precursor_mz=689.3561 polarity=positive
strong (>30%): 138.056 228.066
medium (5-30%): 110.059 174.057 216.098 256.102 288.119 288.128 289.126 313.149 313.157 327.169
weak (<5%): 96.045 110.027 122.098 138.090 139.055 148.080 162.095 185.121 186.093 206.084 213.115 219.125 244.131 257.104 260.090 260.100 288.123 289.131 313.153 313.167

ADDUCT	[2M+H]+
FORMULA	C19H24N2O4
GROUPS	ester, amide, methoxy, benzene ring
SMILES	COC(=O)c1cc(NC(=O)C2(C(=O)NC3CC3)CCC2)cc(C)c1C
INSTRUMENT	Bruker timsTOF Pro 2
COLLISION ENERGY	60 eV
CCS	259.3
